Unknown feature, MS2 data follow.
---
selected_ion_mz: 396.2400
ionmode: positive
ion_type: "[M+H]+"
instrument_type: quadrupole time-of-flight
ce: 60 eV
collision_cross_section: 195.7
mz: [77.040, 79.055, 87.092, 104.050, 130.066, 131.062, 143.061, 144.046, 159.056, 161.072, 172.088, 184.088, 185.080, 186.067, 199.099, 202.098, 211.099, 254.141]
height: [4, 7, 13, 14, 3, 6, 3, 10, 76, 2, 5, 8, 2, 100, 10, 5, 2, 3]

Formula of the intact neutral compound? C22H29N5O2. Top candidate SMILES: Cc1ccc(-n2cnnc2)c(C(=O)N2CCN(C(=O)CCC3CCCC3)CC2)c1.
